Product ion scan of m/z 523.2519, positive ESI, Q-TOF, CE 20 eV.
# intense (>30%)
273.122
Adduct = [2M+Na]+
Formula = C13H18N2O3
Fragments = 273.122 C13H18N2NaO3+
